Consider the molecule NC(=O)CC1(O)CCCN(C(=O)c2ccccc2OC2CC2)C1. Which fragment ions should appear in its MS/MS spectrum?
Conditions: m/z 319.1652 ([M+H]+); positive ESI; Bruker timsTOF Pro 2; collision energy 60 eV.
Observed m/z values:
m=77.0385;h=0.79[C6H5+] m=79.0543;h=0.22[C6H7+] m=91.0541;h=0.45[C7H7+] m=105.0334;h=0.41[C7H5O+] m=105.0703;h=0.53[C8H9+] m=115.0546;h=1.00[C9H7+] m=118.0531;h=0.32 m=133.0290;h=0.44[C8H5O2+]
